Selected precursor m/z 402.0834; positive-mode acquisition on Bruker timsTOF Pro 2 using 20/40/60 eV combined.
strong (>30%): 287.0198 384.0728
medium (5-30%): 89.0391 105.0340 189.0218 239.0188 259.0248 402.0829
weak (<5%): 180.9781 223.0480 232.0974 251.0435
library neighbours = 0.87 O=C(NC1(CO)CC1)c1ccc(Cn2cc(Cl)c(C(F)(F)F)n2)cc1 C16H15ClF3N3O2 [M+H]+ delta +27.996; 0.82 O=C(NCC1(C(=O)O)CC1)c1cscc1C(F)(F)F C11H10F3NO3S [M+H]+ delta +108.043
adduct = [M+H]+
formula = C17H15ClF3N3O3
fragments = 384.0728 C17H14ClF3N3O2+, 287.0198 C12H7ClF3N2O+, 259.0248 C11H7ClF3N2+, 189.0218 C10H6ClN2+, 89.0391 C7H5+
diagnostic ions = 105.0340 = benzoyl
groups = carboxylic acid, amide, benzene ring, pyrazole, trifluoromethyl, aryl chloride
smiles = O=C(NCC1(C(=O)O)CC1)c1ccc(Cn2cc(Cl)c(C(F)(F)F)n2)cc1
